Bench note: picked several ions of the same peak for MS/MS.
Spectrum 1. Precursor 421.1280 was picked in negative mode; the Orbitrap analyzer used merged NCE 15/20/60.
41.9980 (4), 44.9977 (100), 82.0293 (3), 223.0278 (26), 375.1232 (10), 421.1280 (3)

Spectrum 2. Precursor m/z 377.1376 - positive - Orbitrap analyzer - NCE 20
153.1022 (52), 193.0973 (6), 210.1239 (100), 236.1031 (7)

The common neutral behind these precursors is 376.1298 from 421.1280 as [M+HCOO]-; 376.1303 from 377.1376 as [M+H]+.
- Which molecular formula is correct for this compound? C18H21ClN4O3
- Major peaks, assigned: from the [M+H]+ precursor, 236.1031 C11H14N3O3+, 210.1239 C10H16N3O2+, 193.0973 C10H13N2O2+, 153.1022 C8H13N2O+
- Proposed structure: Cc1cc(C2CCCN2C(=O)CNC(=O)NCc2ccc(Cl)cc2)no1
